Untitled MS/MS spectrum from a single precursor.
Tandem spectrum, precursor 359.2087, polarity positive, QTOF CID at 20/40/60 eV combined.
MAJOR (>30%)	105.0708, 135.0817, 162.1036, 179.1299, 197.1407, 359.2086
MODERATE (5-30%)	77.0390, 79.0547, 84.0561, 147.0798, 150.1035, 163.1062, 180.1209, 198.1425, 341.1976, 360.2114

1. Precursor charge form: [M+H]+
2. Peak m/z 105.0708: C8H9+
3. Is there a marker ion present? 77.0390 = phenyl
4. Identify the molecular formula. C19H26N4O3
5. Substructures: amide, alcohol, methoxy, benzene ring
6. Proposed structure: N(CC1CC(c2nncn2C)CC1O)C(=O)Cc1cc(C)ccc1OC
